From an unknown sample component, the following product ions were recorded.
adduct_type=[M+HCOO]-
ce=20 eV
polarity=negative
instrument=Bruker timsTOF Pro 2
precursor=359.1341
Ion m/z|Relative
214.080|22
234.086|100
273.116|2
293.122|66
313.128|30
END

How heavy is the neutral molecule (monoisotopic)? 314.1354. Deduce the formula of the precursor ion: C15H18F3N4O3-. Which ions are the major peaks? 313.128 C14H16F3N4O-, 293.122 C14H15F2N4O-, 234.086 C9H11F3N3O-. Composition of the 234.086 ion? C9H11F3N3O-. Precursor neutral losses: CH2O2 (formic acid from the adduct) to 313.128. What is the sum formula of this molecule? C14H17F3N4O. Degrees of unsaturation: 7. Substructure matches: amide, pyrazole, trifluoromethyl. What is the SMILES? C(C(=O)NCc1ccc[nH]1)c1c(C)nn(CC(F)(F)F)c1C.
